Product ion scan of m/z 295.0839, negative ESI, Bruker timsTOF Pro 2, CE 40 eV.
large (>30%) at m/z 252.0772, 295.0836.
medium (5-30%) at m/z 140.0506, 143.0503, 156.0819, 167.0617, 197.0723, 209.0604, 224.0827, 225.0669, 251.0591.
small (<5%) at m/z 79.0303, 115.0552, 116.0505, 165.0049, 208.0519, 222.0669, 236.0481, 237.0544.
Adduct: [M-H]-. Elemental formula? C15H12N4O3. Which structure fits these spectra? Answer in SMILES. C(=Cc1nc2c(=O)[nH]c(=O)n(C)c2nc1O)c1ccccc1. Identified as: 7-hydroxy-1-methyl-6-(2-phenylethenyl)-1,2,3,4-tetrahydropteridine-2,4-dione.
